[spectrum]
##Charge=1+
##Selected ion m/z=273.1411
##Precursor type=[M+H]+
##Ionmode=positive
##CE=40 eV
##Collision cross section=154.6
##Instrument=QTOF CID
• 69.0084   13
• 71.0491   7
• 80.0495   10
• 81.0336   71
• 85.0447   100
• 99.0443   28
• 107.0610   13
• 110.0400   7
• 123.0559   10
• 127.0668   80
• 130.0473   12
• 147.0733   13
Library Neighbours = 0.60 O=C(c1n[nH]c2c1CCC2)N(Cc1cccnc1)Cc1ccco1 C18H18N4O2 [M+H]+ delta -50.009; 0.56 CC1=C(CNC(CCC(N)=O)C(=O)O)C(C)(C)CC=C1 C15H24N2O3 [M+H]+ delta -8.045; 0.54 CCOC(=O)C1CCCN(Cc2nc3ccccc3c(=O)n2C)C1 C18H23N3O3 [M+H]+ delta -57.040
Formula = C13H18F2N2O2
Smiles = CCOC1CC(c2nc(C3CCC(F)(F)C3)no2)C1
